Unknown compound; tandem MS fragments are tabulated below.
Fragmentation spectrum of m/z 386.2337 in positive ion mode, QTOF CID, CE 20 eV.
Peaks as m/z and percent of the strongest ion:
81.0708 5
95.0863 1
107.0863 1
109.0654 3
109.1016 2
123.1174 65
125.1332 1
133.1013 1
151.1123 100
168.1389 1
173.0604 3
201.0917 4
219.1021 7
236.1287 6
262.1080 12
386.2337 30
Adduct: [M+H]+
Fragments: 262.1080 C14H16NO4+, 236.1287 C13H18NO3+, 219.1021 C13H15O3+, 151.1123 C10H15O+, 123.1174 C9H15+
Formula: C23H31NO4
Groups: amide, benzene ring
Smiles: CC(C)=CC1C(C(=O)NCC2(c3ccc4c(c3)OCO4)CCOCC2)C1(C)C
